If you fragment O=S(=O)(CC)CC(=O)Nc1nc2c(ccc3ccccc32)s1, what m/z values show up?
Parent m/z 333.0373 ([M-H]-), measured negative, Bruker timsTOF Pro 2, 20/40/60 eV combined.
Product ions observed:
63.962: 0.034
78.986: 0.321
107.017: 0.140
132.996: 0.199
198.025: 0.043
199.033: 0.817
333.037: 1.000
Ion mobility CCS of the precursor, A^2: 176.4
